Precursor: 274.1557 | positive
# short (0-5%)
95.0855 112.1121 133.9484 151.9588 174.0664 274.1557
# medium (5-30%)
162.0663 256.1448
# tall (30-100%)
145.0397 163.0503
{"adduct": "[M+H]+", "neutral_mass": "273.1477", "formula": "C15H19N3O2", "fragments": "256.1448 C15H18N3O+; 174.0664 C9H8N3O+; 162.0663 C8H8N3O+; 145.0397 C8H5N2O+; 95.0855 C7H11+", "smiles": "c1c(C(=O)NCC(O)C2CCCC2)[nH]c2ncccc12", "instrument": "Orbitrap ID-X", "collision_energy": "NCE 30"}
